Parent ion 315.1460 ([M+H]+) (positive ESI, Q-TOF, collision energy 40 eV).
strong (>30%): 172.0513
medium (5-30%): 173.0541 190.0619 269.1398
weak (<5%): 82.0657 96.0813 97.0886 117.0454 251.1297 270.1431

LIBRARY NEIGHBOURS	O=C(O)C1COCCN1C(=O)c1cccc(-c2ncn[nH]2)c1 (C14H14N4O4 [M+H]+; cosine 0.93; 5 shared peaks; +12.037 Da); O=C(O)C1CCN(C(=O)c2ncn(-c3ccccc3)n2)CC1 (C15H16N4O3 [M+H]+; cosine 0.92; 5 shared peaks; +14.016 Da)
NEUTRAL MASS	314.1379
CANDIDATE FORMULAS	C14H23N2O4P (-2.6 ppm), C16H18N4O3 (+2.7 ppm), C15H23ClN2O3 (-3.2 ppm); 40 CHNOPSFCl formulas within 10 ppm
FORMULA	C16H18N4O3
FRAGMENTS	269.1398 C15H17N4O+; 172.0513 C9H6N3O+
SMILES	CC1(C(=O)O)CCCN(C(=O)c2ncn(-c3ccccc3)n2)C1
